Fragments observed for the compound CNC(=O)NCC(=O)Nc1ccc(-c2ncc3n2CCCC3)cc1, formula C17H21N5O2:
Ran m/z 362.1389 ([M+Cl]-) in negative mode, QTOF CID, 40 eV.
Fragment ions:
269.141 100
212.120 22
113.036 15
270.140 9
113.033 4
270.149 2
Collision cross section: 198.1
